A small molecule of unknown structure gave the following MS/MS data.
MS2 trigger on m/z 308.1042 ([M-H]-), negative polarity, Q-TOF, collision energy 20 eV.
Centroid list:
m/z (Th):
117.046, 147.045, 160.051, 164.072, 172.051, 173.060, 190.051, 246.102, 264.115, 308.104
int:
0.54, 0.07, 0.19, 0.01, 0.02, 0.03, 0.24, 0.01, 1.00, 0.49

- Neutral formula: C17H15N3O3
- Compound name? 2-[(1H-indazol-3-yl)formamido]-3-phenylpropanoic acid
- SMILES: c1cccc(CC(NC(=O)c2n[nH]c3ccccc23)C(=O)O)c1
